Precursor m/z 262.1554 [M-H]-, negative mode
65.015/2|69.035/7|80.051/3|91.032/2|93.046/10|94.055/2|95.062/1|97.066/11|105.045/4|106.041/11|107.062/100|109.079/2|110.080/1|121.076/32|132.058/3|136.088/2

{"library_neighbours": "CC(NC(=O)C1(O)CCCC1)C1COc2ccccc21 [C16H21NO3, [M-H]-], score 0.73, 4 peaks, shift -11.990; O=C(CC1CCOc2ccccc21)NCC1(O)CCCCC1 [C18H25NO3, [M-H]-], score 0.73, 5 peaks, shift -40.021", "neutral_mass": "263.1634", "formula": "C14H21N3O2", "smiles": "Cc1cc(CNC(=O)C(C)(O)C2CCC2)nc(C)n1", "instrument": "Bruker timsTOF Pro 2", "collision_energy": "60 eV", "ccs": "168.1"}
